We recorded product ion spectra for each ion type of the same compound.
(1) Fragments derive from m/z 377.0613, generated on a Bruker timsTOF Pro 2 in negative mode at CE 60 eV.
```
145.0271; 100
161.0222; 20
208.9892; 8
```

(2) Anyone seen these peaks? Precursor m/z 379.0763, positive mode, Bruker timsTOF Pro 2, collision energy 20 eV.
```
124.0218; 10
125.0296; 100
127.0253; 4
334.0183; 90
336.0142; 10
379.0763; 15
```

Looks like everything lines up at 378.0686 from 377.0613 as [M-H]-, 378.0690 from 379.0763 as [M+H]+ neutral.
FORMULA: C15H17F3N2O2S2
FRAGMENTS: from the [M+H]+ precursor, 334.0183 C13H11F3NO2S2+; 125.0296 C6H7NS+; 124.0218 C6H6NS+
SMILES: CN(C)C(CNS(=O)(=O)c1ccc(C(F)(F)F)cc1)c1cccs1
